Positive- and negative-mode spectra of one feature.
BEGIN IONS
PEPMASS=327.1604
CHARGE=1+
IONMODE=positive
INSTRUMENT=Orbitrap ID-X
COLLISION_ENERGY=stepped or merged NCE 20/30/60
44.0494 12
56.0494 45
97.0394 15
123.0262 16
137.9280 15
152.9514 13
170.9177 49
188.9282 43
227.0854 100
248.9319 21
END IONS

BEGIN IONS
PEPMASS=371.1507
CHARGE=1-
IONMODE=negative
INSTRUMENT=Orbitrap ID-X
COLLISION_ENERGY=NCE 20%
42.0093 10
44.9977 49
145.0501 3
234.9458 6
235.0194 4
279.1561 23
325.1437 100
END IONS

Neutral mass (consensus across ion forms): 326.1531 from 327.1604 as [M+H]+, 326.1525 from 371.1507 as [M+HCOO]-
{"formula": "C13H22N6O2S", "fragments": "from the [M+H]+ precursor, 227.0854 C10H15N2O2S+; 123.0262 C7H7S+; 97.0394 C4H5N2O+; 56.0494 C3H6N+; 44.0494 C2H6N+", "smiles": "C(=O)(CCCCC1SCC2NC(=O)NC21)NCCCN=[N+]=[N-]", "name": "N-(3-Azidopropyl)biotinamide"}
